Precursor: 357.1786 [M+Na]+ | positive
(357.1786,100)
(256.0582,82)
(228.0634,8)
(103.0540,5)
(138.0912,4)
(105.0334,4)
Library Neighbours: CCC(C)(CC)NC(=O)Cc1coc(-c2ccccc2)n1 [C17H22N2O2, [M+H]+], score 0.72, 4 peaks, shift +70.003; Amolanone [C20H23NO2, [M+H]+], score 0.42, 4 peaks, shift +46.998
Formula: C18H26N2O4
Fragments: 256.0582 C12H11NNaO4+; 228.0634 C11H11NNaO3+; 138.0912 C8H12NO+; 105.0334 C7H5O+
Class: Amino acids, peptides, and analogues
Smiles: CCCN(CCC)C(=O)C(CCC(=O)O)NC(=O)c1ccccc1
Name: proglumide
Instrument: Orbitrap ID-X, MSn scans merged into one pseudo-MS2
Collision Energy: stepped or merged NCE 20/30/40/60
